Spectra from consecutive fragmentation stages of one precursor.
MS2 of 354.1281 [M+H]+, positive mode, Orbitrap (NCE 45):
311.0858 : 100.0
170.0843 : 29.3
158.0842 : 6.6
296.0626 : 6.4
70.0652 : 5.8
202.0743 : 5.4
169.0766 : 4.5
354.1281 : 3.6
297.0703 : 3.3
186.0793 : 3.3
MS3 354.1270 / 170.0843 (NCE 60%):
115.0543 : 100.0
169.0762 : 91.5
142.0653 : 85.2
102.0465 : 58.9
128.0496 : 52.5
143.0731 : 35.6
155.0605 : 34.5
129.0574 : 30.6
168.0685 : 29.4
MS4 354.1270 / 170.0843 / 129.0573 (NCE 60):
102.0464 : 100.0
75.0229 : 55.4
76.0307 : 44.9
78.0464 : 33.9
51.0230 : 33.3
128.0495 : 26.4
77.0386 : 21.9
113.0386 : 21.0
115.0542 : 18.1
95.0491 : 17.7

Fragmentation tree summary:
C19H20N3O2S+, minus C8H10NO2S gives C11H10N2+, minus C2H3N gives C9H7N+
1. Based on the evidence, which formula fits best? C19H19N3O2S
2. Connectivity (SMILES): O=S(=O)(c1ccccc1)c1cnc2c(N3CCNCC3)cccc2c1
3. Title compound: Intepirdine
